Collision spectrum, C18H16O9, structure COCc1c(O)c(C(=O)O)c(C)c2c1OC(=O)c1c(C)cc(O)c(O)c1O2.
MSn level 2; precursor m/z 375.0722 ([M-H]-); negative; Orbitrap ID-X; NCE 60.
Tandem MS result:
│ m/z │ 相対強度 │
│ 93.034 │ 62 │
│ 109.029 │ 542 │
│ 135.045 │ 1000 │
│ 137.024 │ 557 │
│ 163.003 │ 51 │
│ 179.035 │ 108 │
│ 191.034 │ 39 │
│ 217.050 │ 39 │
│ 225.055 │ 56 │
│ 245.044 │ 48 │
│ 253.049 │ 71 │
│ 255.065 │ 35 │
